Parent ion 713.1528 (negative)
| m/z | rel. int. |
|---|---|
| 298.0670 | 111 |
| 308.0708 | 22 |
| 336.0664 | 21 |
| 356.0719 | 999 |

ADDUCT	[2M-H]-
NEUTRAL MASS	357.0795
FORMULA	C14H16FN3O5S
SMILES	CC(C)n1ccc(NS(=O)(=O)c2ccc(OCC(=O)O)c(F)c2)n1
NAME	2-(2-fluoro-4-{[1-(propan-2-yl)-1H-pyrazol-3-yl]sulfamoyl}phenoxy)acetic acid
INSTRUMENT	Bruker timsTOF Pro 2
COLLISION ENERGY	20 eV
CCS	237.4
